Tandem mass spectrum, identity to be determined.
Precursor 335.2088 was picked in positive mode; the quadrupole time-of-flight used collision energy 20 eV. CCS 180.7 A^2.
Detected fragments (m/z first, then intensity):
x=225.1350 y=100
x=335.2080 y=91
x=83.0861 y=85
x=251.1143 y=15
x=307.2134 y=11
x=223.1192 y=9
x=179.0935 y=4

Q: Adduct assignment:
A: [M+H]+
Q: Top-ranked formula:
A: C17H26N4O3
Q: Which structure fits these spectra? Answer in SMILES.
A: C=CC(C)(CC)C(=O)N1CCC(c2nc(C(=O)OCC)n[nH]2)CC1
